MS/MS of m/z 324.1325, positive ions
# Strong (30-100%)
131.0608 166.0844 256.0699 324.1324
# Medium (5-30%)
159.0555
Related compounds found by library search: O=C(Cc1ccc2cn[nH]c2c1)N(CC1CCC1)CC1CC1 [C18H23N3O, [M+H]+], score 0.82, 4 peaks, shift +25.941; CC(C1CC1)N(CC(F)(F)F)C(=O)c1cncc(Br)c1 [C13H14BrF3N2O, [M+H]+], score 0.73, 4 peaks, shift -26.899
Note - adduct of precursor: [M+H]+
Write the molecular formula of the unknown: C16H16F3N3O
Which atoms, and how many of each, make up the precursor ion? C16H17F3N3O+
Which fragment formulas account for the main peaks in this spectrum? 256.0699 C11H9F3N3O+, 166.0844 C7H11F3N+, 159.0555 C9H7N2O+, 131.0608 C8H7N2+
Which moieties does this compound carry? amide; benzene ring; trifluoromethyl
Proposed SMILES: CC(C1CC1)N(CC(F)(F)F)C(=O)c1cnc2ccccc2n1
Instrument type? Bruker timsTOF Pro 2
Collision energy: 20 eV
CCS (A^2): 170.3
